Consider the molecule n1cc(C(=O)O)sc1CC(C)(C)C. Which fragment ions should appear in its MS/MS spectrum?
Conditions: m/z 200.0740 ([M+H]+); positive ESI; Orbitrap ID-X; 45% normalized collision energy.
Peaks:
41.0384	7
57.0696	100
58.9947	20
98.0055	8
99.0135	3
100.0212	35
126.0005	20
144.0111	78
